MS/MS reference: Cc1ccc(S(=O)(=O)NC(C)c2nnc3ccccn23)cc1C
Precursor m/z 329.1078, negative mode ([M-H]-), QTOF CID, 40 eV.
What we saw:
intense: 118.041 [C6H4N3-]
moderate: 91.030,169.033 [C8H9O2S-],210.060 [C10H12NO2S-]
Ion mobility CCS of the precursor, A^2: 175.6
